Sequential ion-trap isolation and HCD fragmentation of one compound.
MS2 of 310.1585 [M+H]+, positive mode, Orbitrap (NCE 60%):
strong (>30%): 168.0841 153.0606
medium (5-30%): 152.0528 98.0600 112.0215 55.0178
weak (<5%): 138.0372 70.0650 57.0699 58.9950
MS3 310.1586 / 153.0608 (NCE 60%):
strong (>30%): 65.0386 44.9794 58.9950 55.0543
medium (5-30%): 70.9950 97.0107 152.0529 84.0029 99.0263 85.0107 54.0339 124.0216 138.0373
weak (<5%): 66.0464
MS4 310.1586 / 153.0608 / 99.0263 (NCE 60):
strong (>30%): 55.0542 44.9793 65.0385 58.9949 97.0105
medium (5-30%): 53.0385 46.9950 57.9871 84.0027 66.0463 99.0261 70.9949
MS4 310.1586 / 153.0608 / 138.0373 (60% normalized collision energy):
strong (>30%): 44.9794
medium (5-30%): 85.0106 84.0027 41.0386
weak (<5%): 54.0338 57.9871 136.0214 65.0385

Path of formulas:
C15H24N3O2S+, minus C7H13N2O2 gives C8H11NS+, minus CH3 gives C7H8NS+
- What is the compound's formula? C15H23N3O2S
- Which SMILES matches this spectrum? c1(C(C)(C)C)csc(C(C)NC(=O)C2CCCC(=O)N2)n1
